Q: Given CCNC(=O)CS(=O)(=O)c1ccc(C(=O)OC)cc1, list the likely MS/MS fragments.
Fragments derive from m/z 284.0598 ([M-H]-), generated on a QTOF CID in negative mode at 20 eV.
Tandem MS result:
(134.037,7) "C8H6O2-"
(149.060,25)
(178.087,100)
CCS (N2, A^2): 171.0
